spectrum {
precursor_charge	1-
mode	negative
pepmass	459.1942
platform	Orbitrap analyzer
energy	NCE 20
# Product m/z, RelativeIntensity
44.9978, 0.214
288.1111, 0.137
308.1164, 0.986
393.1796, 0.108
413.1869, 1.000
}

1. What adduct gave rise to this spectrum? [M+HCOO]-
2. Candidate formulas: C23H27FN2O4 (+1.2 ppm), C26H26F4 (-2.6 ppm), C17H36FN2O2PS2 (+4.9 ppm); 55 CHNOPSFCl formulas within 5 ppm
3. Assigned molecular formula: C23H27FN2O4
4. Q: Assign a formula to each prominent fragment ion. 413.1869 C23H26FN2O4-; 308.1164 C18H16N2O3-; 288.1111 C15H16N2O4-
5. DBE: 11
6. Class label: Benzoic acids and derivatives
7. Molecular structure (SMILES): O=C(C)Nc1c(F)cc(C(=O)NC2CCC(O)CC2)cc1OC(C)c1ccccc1
